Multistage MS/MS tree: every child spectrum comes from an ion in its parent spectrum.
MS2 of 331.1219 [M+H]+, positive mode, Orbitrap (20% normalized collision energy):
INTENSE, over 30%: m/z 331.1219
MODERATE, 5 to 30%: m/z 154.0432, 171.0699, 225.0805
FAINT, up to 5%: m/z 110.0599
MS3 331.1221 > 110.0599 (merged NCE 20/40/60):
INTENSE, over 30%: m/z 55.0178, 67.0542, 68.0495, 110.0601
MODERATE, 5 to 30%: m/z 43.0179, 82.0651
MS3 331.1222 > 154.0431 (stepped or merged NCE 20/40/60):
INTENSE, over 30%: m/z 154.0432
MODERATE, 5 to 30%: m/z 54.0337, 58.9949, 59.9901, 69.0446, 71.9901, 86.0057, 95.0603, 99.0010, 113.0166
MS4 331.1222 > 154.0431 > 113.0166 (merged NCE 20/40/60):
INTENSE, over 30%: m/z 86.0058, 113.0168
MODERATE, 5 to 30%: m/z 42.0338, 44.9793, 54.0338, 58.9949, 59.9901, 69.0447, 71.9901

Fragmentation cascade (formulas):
C16H19N4O2S+ -(C10H11N3OS)-> C6H8NO+
C16H19N4O2S+ -(C10H11NO2)-> C6H8N3S+ -(C2H3N)-> C4H5N2S+
1. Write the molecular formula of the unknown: C16H18N4O2S
2. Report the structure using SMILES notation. Cc1nnc(N2CC(NC(=O)C3CCc4ccccc4O3)C2)s1
